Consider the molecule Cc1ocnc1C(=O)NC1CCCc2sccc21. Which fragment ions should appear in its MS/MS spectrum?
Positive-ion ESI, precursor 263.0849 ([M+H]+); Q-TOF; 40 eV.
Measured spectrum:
(137.042 | 100) [C8H9S+]
(135.026 | 7) [C8H7S+]
(122.020 | 3) [C7H6S+]
(110.024 | 11) [C5H4NO2+]
(103.055 | 9)
(97.011 | 13) [C5H5S+]
(93.071 | 2)
(91.055 | 5)
CCS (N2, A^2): 155.1
